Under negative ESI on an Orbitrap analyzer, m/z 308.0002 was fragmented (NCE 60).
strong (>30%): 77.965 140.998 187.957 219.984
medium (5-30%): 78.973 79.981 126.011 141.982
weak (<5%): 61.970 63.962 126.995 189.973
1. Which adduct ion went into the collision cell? [M-H]-
2. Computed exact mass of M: 309.0074
3. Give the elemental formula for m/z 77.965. NO2S-
4. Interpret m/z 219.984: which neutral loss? C3H4O3
5. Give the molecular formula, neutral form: C10H12ClNO6S
6. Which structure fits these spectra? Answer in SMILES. c1c(Cl)ccc(S(=O)(=O)NCC(O)C(=O)O)c1OC
